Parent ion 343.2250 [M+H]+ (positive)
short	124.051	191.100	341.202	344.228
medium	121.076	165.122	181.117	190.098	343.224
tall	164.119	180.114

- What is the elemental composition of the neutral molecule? C18H26N6O
- Major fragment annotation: 190.098 C10H12N3O+; 180.114 C9H14N3O+; 164.119 C9H14N3+; 124.051 C5H6N3O+; 121.076 C7H9N2+
- What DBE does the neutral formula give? 9
- Putative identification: N-[1-(butan-2-yl)-5-methyl-1H-pyrazol-4-yl]-4-(pyridin-2-yl)piperazine-1-carboxamide
- Deduced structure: c1(C)c(NC(=O)N2CCN(c3ccccn3)CC2)cnn1C(C)CC
- Instrument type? Bruker timsTOF Pro 2
- CE: 20 eV
- Collision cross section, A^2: 181.0
